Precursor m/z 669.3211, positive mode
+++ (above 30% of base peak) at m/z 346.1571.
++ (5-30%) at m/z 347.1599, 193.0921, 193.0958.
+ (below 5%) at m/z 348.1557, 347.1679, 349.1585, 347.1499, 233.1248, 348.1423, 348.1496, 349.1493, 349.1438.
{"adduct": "[2M+Na]+", "neutral_mass": "323.1667", "formula": "C16H25N3O2S", "name": "4-(cyclopropylformamido)-N-[2-(4,5-dimethyl-1,3-thiazol-2-yl)propan-2-yl]butanamide", "smiles": "Cc1nc(C(C)(C)NC(=O)CCCNC(=O)C2CC2)sc1C", "instrument": "Bruker timsTOF Pro 2", "collision_energy": "60 eV", "ccs": "264.5"}
